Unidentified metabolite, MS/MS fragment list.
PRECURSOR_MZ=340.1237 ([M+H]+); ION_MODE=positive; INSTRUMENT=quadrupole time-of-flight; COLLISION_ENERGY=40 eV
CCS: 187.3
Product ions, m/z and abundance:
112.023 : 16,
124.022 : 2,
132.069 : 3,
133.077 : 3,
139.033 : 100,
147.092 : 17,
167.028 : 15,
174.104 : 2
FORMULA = C17H17N5OS
SMILES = Cc1csc(-c2cnc(C=Cc3c(C4CC4)cnn3C)[nH]c2=O)n1
